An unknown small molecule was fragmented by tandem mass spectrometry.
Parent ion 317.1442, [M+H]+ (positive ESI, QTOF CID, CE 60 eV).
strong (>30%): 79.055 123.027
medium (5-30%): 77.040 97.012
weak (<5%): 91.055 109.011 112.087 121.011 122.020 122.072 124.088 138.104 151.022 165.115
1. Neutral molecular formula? C16H20N4OS
2. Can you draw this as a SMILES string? CC(C)c1nnc2n1CCN(C(=O)c1sccc1C1CC1)C2
